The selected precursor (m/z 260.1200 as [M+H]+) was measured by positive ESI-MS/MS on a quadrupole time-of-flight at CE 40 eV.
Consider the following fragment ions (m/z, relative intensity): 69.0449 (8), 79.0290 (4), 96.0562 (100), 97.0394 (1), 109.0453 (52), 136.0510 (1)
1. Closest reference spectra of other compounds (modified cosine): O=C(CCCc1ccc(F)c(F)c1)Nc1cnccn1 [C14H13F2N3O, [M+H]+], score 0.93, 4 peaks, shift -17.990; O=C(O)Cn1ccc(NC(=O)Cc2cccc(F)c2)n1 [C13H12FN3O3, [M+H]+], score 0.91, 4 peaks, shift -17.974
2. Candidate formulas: C11H15F2N3O2 (-2.0 ppm), C14H14FN3O (+2.4 ppm), C12H19FNO2P (-3.9 ppm), C6H18FN5O3S (+5.0 ppm); 15 CHNOPSFCl formulas within 10 ppm
3. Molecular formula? C14H14FN3O
4. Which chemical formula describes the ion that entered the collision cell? C14H15FN3O+
5. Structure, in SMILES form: CC(Cc1cccc(F)c1)C(=O)Nc1cnccn1
6. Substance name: 3-(3-fluorophenyl)-2-methyl-N-(pyrazin-2-yl)propanamide
